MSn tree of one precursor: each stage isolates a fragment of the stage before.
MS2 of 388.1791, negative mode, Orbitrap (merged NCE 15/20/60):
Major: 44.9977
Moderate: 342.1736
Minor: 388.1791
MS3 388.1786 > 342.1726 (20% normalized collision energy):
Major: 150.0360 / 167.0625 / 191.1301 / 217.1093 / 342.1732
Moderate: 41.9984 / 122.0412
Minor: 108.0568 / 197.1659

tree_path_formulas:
C19H23FN5O3- -(CH2O2)-> C18H21FN5O-
adduct: [M+HCOO]-
formula: C18H22FN5O
smiles: Cc1ccc(N2CCCC(NC(=O)NCc3cccc(F)c3)C2)nn1
name: 1-[(3-fluorophenyl)methyl]-3-[1-(6-methylpyridazin-3-yl)piperidin-3-yl]urea
